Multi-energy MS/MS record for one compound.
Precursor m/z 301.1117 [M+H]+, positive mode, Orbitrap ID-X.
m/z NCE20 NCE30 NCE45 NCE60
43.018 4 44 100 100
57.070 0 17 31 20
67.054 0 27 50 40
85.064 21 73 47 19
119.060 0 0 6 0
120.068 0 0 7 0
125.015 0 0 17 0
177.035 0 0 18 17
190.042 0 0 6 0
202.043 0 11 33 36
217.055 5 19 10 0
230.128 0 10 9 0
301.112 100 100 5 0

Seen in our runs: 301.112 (C15H17N4OS+) tops the low-energy scan, 43.018 (C2H3O+) tops the high-energy scan.
Fragment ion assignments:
217.055 C10H9N4S+, 202.043 C10H8N3S+, 177.035 C8H7N3S+, 85.064 C5H9O+, 67.054 C5H7+, 57.070 C4H9+, 43.018 C2H3O+
So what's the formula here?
C15H16N4OS
SMILES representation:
N#CCSc1nc(NCC2CCCO2)c2ccccc2n1
